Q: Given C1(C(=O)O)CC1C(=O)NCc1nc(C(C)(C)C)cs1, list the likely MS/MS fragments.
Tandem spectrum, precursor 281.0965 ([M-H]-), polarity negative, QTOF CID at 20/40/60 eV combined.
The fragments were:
124.022|18, 125.030|37, 140.054|86, 237.107|17, 281.097|100
